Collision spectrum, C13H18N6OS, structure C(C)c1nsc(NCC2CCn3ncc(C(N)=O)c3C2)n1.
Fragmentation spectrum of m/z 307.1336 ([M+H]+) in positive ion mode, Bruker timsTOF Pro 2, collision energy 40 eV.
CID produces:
high (30-100%):
161.071	203.093
mid (5-30%):
133.076	147.056	172.051	174.067	176.083	190.044	193.043	202.085	206.039	207.071	218.039	235.066
CCS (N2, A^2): 167.8
